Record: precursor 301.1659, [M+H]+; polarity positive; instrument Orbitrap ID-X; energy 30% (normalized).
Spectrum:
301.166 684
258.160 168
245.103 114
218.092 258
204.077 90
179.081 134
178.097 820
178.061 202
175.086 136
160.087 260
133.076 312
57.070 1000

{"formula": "C16H20N4O2", "smiles": "Cc1cc(C(=O)Nc2cc(C(C)(C)C)no2)nc(C2CC2)n1"}
